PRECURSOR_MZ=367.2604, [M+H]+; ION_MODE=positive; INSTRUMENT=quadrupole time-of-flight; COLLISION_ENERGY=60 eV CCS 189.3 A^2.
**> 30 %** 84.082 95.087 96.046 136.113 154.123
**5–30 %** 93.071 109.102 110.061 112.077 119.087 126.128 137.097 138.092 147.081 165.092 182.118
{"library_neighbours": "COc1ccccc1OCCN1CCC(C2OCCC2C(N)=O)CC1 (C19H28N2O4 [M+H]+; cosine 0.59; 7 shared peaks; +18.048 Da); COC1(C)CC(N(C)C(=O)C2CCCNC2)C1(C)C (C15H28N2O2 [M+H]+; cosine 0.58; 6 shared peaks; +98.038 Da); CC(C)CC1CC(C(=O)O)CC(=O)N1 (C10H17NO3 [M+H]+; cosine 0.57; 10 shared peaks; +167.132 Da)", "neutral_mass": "366.2519", "formula": "C20H34N2O4", "fragments": "154.123 C9H16NO+, 137.097 C9H13O+, 136.113 C9H14N+, 119.087 C9H11+, 109.102 C8H13+, 96.046 C5H6NO+, 95.087 C7H11+, 84.082 C5H10N+", "groups": "amide; lactam; piperidine", "smiles": "CC(C)CC1CC(C(=O)N2CCC(OCC3CCCO3)CC2)CC(=O)N1", "name": "6-(2-methylpropyl)-4-{4-[(oxolan-2-yl)methoxy]piperidine-1-carbonyl}piperidin-2-one"}
